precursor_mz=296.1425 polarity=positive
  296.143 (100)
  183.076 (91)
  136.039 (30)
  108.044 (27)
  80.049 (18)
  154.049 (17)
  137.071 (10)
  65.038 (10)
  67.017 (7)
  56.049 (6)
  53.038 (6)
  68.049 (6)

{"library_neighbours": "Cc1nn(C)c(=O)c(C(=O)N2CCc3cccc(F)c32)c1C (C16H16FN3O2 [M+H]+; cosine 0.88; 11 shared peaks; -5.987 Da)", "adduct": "[M+H]+", "neutral_mass": "295.1354", "formula": "C14H21N3O2S", "groups": "amide, thioether", "smiles": "Cc1nn(C)c(=O)c(C(=O)N2CC(C)SC(C)C2)c1C", "instrument": "Orbitrap ID-X", "collision_energy": "stepped or merged NCE 15/20/30/60"}
